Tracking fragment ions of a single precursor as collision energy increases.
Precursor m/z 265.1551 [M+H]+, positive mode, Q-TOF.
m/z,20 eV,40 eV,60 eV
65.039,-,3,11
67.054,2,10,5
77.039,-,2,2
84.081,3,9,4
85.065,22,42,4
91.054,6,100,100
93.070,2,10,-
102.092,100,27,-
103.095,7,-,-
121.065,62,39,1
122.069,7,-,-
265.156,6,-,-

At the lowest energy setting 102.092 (C5H12NO+) is the base peak; at the highest, 91.054 (C7H7+) is.
Question: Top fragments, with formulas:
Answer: 121.065 C8H9O+, 102.092 C5H12NO+, 93.070 C7H9+, 91.054 C7H7+, 85.065 C5H9O+, 67.054 C5H7+, 65.039 C5H5+
Question: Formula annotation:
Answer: C14H20N2O3
Question: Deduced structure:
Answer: COc1ccccc1CNC(=O)NCC1CCCO1
Question: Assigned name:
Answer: 1-[(2-methoxyphenyl)methyl]-3-[(oxolan-2-yl)methyl]urea
